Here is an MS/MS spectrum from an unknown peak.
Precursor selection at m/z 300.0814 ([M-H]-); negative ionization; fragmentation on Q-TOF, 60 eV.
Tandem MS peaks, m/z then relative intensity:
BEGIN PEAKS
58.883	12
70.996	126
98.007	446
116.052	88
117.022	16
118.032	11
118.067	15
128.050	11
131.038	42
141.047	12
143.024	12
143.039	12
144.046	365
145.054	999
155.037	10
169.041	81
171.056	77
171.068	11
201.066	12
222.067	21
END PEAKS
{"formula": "C15H15N3O2S", "smiles": "Cc1csc(CNC(=O)c2ccc3c(c2)CCC(=O)N3)n1"}
